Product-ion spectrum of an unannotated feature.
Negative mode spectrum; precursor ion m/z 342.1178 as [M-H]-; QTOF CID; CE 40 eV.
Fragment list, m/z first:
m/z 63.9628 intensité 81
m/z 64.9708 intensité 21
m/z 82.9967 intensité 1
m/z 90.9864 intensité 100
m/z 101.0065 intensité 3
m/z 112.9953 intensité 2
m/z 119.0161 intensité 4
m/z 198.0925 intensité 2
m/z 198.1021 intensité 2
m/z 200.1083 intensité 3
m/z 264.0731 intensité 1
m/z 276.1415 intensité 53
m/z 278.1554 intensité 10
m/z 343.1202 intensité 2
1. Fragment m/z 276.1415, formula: C19H18NO-
2. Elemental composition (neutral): C19H21NO3S
3. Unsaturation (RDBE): 10
4. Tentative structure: CC(NC(=O)C1CCS(=O)(=O)C1)(c1ccccc1)c1ccccc1
